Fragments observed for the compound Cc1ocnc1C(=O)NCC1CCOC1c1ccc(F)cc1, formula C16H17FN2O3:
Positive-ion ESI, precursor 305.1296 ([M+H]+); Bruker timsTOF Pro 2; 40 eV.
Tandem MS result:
TALL, above 30% of base peak	110.0241 [C5H4NO2+]
MEDIUM, 5-30%	139.0505 [C6H7N2O2+] / 146.0532 [C10H7F+] / 161.0763 [C11H10F+]
SHORT, below 5%	68.0128 [C3H2NO+] / 133.0448 [C9H6F+]
CCS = 167.4
